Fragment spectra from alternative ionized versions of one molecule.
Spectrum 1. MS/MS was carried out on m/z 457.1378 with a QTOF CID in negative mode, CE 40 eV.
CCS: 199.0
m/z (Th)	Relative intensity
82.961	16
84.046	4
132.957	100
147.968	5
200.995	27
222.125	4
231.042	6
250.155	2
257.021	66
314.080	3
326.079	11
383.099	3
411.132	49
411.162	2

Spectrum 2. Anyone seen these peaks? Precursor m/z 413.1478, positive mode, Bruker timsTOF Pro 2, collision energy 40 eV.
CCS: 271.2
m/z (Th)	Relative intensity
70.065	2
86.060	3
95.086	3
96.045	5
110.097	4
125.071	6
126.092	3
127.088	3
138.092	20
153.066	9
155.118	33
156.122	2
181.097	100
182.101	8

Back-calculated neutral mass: 412.1396 from 457.1378 as [M+HCOO]-; 412.1405 from 413.1478 as [M+H]+.
Formula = C15H23F3N4O4S
Fragments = from the [M+HCOO]- precursor, 411.132 C15H22F3N4O4S-; 326.079 C11H15F3N3O3S-; 257.021 C7H8F3N2O3S-; 200.995 C4H4F3N2O2S-; 132.957 CF3O2S-
Smiles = O=C(NC1CCN(S(=O)(=O)C(F)(F)F)CC1)N1CCC(N2CCCC2=O)C1
